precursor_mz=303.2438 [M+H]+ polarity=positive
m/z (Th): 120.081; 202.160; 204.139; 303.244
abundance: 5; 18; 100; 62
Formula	C19H30N2O
Fragments	204.139 C13H18NO+; 202.160 C14H20N+; 120.081 C8H10N+
Smiles	CC(NCc1ccccc1CN1CCC(O)CC1)C1CCC1
Name	1-[(2-{[(1-cyclobutylethyl)amino]methyl}phenyl)methyl]piperidin-4-ol
Instrument	Bruker timsTOF Pro 2
Collision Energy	20 eV
Ccs	173.3
